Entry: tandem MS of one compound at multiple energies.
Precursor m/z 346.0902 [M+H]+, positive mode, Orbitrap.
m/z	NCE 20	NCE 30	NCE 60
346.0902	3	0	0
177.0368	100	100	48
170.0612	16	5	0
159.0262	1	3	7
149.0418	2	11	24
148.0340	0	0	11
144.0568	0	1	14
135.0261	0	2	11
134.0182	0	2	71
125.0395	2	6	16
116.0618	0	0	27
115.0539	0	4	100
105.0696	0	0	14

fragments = 177.0368 C10H9OS+; 170.0612 C8H9FNO2+; 149.0418 C9H9S+; 148.0340 C9H8S+; 135.0261 C8H7S+; 134.0182 C8H6S+; 125.0395 C7H6FO+
formula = C18H16FNO3S
smiles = O=C(COc1ccccc1F)NCCc1ccc(-c2ccoc2)s1
